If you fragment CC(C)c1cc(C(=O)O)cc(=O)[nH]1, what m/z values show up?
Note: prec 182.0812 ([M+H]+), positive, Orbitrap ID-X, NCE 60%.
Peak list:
above 30% of base peak:
91.0539, 166.0498
5-30%:
65.0383, 77.0382, 81.0695, 92.0492, 93.0696, 95.0488, 116.0492, 118.0649, 119.0489, 120.0442, 139.0263, 148.0391, 167.0577
below 5%:
117.0571
